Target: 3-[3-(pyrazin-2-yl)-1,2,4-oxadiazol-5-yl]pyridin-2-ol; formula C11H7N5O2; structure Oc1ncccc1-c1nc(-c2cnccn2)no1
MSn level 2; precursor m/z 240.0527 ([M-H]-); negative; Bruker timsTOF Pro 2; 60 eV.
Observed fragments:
Peak  mass/charge  Rel. Int.
1  119.024  100
2  74.005  18
3  91.030  16
4  67.031  5
Ion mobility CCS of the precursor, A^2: 152.6
